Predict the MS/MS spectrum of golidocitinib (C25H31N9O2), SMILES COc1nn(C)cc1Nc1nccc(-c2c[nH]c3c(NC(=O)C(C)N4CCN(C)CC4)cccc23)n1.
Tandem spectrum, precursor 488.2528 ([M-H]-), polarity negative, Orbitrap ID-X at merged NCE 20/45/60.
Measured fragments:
488.2511   100.0 <C25H30N9O2->; 334.1407   30.0 <C17H16N7O->; 346.1043   26.9 <C17H12N7O2->; 319.1174   22.1; 303.0988   18.0 <C16H11N6O->; 473.2283   15.7 <C24H27N9O2->; 288.0758   11.3; 234.0779   8.5 <C13H8N5->
